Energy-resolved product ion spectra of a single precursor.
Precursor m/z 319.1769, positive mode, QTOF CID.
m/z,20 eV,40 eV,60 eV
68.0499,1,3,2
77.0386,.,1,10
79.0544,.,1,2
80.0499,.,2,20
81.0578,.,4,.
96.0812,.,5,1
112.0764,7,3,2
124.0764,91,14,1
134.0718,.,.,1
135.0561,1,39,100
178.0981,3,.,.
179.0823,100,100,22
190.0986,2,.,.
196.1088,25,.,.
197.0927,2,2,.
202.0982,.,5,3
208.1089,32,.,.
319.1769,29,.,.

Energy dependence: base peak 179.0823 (C9H11N2O2+) at low CE -> 135.0561 (C7H7N2O+) at high CE.
Q: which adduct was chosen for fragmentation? [M+H]+. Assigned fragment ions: 208.1089 C10H14N3O2+, 196.1088 C9H14N3O2+, 179.0823 C9H11N2O2+, 135.0561 C7H7N2O+, 124.0764 C7H10NO+, 80.0499 C5H6N+. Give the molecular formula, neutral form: C16H22N4O3. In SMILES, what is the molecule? CCc1onc(C)c1CNC(=O)c1n[nH]c2c1CC(C)OC2C.
